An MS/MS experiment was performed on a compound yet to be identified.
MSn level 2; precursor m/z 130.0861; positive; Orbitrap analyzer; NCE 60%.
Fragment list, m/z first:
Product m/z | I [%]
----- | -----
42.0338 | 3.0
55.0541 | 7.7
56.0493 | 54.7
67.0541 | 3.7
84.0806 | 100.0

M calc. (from [M+H]+): 130.0861 - 1.0073 = 129.0788 Da
One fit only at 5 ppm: C6H11NO2 (error -1.2 ppm, ring plus double bond equivalents 2).
Annotated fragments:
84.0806 C5H10N+, loss of formic acid (or H2O + CO) (CH2O2); tetrahydropyridinium (piperidine type)
67.0541 C5H7+, loss of CH5NO2
56.0493 C3H6N+, loss of C3H6O2 (methyl acetate or propionic acid)
55.0541 C4H7+, loss of glycine (C2H5NO2)
42.0338 C2H4N+, loss of C4H8O2
Pretty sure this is L-pipecolate, C6H11NO2, SMILES C1CCCNC1C(=O)O.
It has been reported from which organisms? Phaseolus vulgaris, Lunaria annua, Homo sapiens, Phaseolus lunatus and 1 more
